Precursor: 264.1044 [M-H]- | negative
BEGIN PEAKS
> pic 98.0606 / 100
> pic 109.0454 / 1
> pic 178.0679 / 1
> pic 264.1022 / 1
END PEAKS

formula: C14H16FNO3
precursor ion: C14H15FNO3-
fragments: 98.0606 C5H8NO-
smiles: CN(CCc1ccc(F)cc1)C(=O)C1(C(=O)O)CC1
instrument: Bruker timsTOF Pro 2
collision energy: 20 eV
ccs: 161.4
